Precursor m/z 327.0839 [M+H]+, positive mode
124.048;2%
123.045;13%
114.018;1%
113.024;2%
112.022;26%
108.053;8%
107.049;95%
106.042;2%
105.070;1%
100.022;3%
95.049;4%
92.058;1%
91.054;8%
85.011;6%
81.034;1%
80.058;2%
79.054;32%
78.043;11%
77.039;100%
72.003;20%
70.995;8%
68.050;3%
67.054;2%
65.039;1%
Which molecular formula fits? C14H18N2O3S2
Interpreted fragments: 112.022 C5H6NS+; 107.049 C7H7O+; 91.054 C7H7+; 79.054 C6H7+; 77.039 C6H5+
Give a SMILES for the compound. c1(CNS(=O)(=O)c2ccc(OCC)cc2C)nc(C)cs1
Which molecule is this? 4-ethoxy-2-methyl-N-[(4-methyl-1,3-thiazol-2-yl)methyl]benzene-1-sulfonamide
Which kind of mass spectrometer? Bruker timsTOF Pro 2
Collision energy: 60 eV
CCS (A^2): 176.4
